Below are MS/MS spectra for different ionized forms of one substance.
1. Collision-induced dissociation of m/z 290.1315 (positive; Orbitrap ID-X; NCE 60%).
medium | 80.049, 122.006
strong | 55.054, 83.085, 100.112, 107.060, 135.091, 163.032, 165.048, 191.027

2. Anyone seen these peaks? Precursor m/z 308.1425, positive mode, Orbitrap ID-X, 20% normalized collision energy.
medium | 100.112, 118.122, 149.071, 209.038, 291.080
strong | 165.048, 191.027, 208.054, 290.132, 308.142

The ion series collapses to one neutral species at 307.1348 from 290.1315 as [M+H-H2O]+, 307.1352 from 308.1425 as [M+H]+.
FORMULA: C15H21N3O2S
FRAGMENTS: from the [M+H]+ precursor, 290.132 C15H20N3OS+; 208.054 C9H10N3OS+; 191.027 C9H7N2OS+; 165.048 C8H9N2S+; 100.112 C6H14N+
SMILES: Cc1nc(-c2c[nH]c(C(=O)NC(C)(C)C(C)(C)O)c2)cs1
